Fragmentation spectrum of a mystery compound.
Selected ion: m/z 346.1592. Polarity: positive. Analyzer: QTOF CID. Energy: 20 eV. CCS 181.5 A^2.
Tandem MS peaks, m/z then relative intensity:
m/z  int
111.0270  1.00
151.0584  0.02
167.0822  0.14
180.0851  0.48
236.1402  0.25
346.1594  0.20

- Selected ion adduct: [M+H]+
- Suggest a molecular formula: C18H23N3O2S
- Which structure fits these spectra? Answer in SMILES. CC(=O)NCc1cc(OC2CCN(Cc3ccc(C)s3)C2)ccn1
